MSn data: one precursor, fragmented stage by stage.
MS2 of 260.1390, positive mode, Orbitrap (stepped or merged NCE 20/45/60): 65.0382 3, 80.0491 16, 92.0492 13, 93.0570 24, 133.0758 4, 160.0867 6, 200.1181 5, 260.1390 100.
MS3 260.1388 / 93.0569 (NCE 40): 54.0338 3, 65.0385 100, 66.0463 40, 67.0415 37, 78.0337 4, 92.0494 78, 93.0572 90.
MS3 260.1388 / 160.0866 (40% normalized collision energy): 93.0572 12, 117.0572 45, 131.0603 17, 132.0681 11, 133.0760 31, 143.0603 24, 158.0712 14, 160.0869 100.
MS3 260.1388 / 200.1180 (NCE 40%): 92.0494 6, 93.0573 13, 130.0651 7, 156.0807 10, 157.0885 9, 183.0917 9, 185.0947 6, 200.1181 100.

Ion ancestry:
C14H18N3O2+, minus C8H11N2O2 gives C6H7N+
C14H18N3O2+, minus C5H8O2 gives C9H10N3+
C14H18N3O2+, minus C2H4O2 gives C12H14N3+
Adduct	[M+H]+
Formula	C14H17N3O2
Smiles	CC(C)(C)c1cc(C(=O)O)nn1Cc1cccnc1
